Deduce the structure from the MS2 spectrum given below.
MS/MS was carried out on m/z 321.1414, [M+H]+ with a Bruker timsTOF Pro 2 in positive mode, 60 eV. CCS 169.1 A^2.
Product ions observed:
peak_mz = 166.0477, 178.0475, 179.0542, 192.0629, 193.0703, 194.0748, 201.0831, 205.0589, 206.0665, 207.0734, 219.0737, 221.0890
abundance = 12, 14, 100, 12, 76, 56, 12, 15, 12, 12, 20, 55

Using [M+H]+, the arithmetic 321.1414 - 1.0073 gives 320.1341 Da for M.
There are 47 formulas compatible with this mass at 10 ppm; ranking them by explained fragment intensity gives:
C17H18F2N2O2 +1.5 ppm, 100%
C12H21FN4O3S +7.1 ppm, 97%
C11H20N4O7 +2.9 ppm, 86%
C9H22F2N4O4S +3.6 ppm, 83%
C13H25N2O3PS +5.5 ppm, 83%
Tied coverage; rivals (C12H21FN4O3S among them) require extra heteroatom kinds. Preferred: C17H18F2N2O2, +1.5 ppm, RDBE 9.
My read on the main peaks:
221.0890 C12H11F2N2+, loss of C5H8O2
219.0737 C12H9F2N2+, loss of C5H10O2
205.0589 C11H7F2N2+, loss of C6H12O2
179.0542 C10H7F2N+, loss of C7H12NO2
178.0475 C10H6F2N+, loss of C7H13NO2
ID: Cc1cc(N2CCOC3(CCOC3)C2)c2ccc(F)c(F)c2n1  FORMULA: C17H18F2N2O2
